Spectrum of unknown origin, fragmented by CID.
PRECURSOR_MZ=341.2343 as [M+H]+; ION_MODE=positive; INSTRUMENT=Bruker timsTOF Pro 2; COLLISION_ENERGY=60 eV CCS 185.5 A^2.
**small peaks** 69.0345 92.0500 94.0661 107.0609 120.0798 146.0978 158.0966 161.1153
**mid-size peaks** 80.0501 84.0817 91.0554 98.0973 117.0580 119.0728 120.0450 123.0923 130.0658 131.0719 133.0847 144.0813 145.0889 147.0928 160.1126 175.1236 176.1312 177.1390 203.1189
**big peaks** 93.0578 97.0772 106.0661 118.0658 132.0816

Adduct [M+H]+ -> M = 341.2343 - 1.0073 = 340.2270 Da
Taking C20H28N4O from the 20 candidates at 10 ppm (+2.1 ppm error, RDBE 9).
Explained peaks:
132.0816 C9H10N+, loss of C11H19N3O
118.0658 C8H8N+, loss of C12H21N3O
106.0661 C7H8N+, loss of C13H21N3O
97.0772 C5H9N2+, loss of C15H20N2O
93.0578 C6H7N+, loss of C14H22N3O
All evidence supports C20H28N4O with the connectivity Cc1cc(C)n(C(C)CC(=O)N2CCCCCC2c2ccncc2)n1.
